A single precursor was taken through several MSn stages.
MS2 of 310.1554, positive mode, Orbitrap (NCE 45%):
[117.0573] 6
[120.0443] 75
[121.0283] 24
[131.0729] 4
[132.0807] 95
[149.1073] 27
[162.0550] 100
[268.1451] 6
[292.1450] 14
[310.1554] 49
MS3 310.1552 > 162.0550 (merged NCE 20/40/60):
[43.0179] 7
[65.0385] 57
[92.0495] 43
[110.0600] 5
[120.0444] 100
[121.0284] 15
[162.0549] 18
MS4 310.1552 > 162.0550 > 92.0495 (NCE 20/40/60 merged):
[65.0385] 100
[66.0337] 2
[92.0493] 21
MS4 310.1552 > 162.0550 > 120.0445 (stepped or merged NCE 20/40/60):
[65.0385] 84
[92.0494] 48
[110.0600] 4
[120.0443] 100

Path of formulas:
C18H20N3O2+ -(C9H12N2)-> C9H8NO2+ -(C3H2O2)-> C6H6N+
C18H20N3O2+ -(C9H12N2)-> C9H8NO2+ -(C2H2O)-> C7H6NO+
adduct: [M+H]+
formula: C18H19N3O2
smiles: CC(=O)Nc1ccc(C(=O)NCc2ccc(C3CC3)nc2)cc1
